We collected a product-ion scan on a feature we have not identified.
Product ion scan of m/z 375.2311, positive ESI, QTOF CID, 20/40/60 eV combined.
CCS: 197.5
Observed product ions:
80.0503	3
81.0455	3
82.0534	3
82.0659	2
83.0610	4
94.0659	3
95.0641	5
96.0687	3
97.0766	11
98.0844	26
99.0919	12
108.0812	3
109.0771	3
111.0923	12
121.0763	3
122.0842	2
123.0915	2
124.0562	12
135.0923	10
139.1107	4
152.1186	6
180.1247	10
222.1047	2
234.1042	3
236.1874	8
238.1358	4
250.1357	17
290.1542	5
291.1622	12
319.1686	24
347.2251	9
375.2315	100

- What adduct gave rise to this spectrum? [M+H]+
- Write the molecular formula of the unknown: C19H27FN6O
- Top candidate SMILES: CC(C)(C)n1cc(CN2CCN(CC(=O)Nc3ccccc3F)CC2)nn1
